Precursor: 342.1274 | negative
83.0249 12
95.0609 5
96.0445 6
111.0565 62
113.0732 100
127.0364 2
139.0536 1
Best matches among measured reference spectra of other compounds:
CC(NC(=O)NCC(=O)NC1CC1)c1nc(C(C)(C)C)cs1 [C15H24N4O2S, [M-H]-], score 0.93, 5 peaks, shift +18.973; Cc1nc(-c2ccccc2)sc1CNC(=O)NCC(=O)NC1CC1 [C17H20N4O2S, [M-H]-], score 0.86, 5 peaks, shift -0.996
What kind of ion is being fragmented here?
[M+HCOO]-
What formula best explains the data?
C14H17F2N3O2
Annotated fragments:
113.0732 C5H9N2O-, 111.0565 C5H7N2O-, 83.0249 C3H3N2O-
Best-matching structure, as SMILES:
O=C(CNC(=O)NCCc1cccc(F)c1F)NC1CC1
Name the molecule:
N-cyclopropyl-2-({[2-(2,3-difluorophenyl)ethyl]carbamoyl}amino)acetamide
Which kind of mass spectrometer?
Bruker timsTOF Pro 2
Energy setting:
60 eV
Collision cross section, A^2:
175.6
